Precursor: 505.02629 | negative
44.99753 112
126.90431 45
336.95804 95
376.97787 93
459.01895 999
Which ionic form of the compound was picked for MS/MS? [M+HCOO]-. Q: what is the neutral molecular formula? C20H17IN2O3. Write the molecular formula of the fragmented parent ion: C21H18IN2O5-. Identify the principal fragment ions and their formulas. 459.01895 C20H16IN2O3-; 376.97787 C15H10IN2O2-. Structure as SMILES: COc1ccc(N2C(=O)c3cc(I)ccc3NC2c2ccc(C)o2)cc1. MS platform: Orbitrap ID-X. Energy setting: NCE 15%.
